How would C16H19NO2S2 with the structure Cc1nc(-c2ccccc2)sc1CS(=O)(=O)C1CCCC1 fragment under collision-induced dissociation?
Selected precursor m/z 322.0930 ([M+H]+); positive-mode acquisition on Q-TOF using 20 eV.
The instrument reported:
**LOW** 188.053 [C11H10NS+], 254.030 [C11H12NO2S2+]
**MID** 191.059, 258.131
**HIGH** 189.061 [C11H11NS+], 322.093 [C16H20NO2S2+]
CCS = 176.6
